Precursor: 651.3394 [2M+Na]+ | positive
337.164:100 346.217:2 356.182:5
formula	C17H22N4O2
rdbe	9
instrument	Bruker timsTOF Pro 2
collision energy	20 eV
ccs	263.8
